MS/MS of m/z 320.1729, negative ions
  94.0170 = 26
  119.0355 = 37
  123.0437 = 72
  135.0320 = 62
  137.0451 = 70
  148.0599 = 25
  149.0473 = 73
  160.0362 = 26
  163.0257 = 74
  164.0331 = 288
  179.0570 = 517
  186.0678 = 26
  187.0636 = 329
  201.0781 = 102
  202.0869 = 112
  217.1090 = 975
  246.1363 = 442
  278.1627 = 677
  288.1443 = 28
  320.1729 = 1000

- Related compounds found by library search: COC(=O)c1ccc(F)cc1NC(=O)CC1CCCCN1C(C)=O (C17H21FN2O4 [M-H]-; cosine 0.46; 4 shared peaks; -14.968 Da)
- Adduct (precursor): [M-H]-
- Formula: C15H23N5O3
- Molecular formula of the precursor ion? C15H22N5O3-
- Determine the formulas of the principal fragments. 278.1627 C13H20N5O2-, 246.1363 C12H16N5O-, 217.1090 C11H13N4O-, 201.0781 C10H9N4O-, 179.0570 C7H7N4O2-, 149.0473 C6H5N4O-, 123.0437 C7H7O2-
- Neutral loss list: C2H2O (ketene) to 278.1627
- Which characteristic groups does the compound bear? amide; methoxy; piperidine; pyrimidine
- What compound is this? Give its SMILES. O=C(C)N1CCCC(C(=O)Nc2c(OC)ncnc2N(C)C)C1
- Instrument: Bruker timsTOF Pro 2
- CE: stepped 20/40/60 eV
- Collision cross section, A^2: 199.9
